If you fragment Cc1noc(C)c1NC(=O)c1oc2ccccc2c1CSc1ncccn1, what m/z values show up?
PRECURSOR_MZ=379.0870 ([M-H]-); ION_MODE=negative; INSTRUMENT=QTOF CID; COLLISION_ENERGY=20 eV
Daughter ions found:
111.0023=100|226.0511=19|241.0448=12|379.0865=12|189.0782=8|296.0499=7|304.0730=6|295.0417=4|338.0605=4|148.0514=3|184.0400=3|267.0770=2
